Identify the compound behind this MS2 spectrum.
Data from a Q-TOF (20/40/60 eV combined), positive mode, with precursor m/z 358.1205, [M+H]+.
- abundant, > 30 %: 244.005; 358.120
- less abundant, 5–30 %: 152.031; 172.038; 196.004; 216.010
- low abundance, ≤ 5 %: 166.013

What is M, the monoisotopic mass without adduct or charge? 357.1123. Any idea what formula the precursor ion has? C16H19F3N3OS+. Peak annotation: 244.005 C10H5F3NOS+, 216.010 C9H5F3NS+. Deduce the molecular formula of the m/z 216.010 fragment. C9H5F3NS+. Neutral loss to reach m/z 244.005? C6H14N2. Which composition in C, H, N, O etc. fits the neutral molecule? C16H18F3N3OS. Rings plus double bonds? 8. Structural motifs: amide, secondary amine, pyridine, pyrrolidine, thiophene, trifluoromethyl. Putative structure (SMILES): CNCC1CCN(C(=O)c2sc3nc(C(F)(F)F)ccc3c2C)C1.
